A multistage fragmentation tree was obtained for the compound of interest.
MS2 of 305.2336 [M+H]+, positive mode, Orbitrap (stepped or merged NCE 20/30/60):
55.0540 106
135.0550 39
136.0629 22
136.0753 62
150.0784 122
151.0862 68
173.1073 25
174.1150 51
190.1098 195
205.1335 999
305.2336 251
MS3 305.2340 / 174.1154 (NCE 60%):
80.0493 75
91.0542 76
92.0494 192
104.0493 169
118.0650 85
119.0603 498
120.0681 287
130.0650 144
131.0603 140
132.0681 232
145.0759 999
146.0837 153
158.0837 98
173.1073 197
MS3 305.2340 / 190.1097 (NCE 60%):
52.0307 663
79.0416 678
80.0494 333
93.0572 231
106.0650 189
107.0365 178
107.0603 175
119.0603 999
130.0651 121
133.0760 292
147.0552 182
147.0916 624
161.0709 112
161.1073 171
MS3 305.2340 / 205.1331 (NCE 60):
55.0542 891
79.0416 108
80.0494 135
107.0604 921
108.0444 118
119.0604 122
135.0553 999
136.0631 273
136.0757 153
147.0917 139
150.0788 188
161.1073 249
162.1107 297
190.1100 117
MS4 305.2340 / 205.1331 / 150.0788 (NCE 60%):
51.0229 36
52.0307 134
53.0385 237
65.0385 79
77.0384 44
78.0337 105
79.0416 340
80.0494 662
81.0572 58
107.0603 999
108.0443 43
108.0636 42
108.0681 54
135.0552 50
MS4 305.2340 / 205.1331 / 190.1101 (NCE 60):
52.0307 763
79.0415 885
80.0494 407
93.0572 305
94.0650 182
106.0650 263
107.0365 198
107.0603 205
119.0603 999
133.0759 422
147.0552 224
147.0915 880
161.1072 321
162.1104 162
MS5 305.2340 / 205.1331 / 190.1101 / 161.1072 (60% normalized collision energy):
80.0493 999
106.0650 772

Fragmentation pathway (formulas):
C17H29N4O+, minus C6H15N2O gives C11H14N2+
C17H29N4O+, minus C6H15N2 gives C11H14N2O+
C17H29N4O+, minus C5H12N2 gives C12H17N2O+, minus C4H7 gives C8H10N2O+
C17H29N4O+, minus C5H12N2 gives C12H17N2O+, minus CH3 gives C11H14N2O+, minus CHO gives C10H13N2+
Elemental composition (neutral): C17H28N4O. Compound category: Phenylpiperidines. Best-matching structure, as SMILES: COc1cc(N2CCC(N3CCN(C)CC3)CC2)ccc1N.
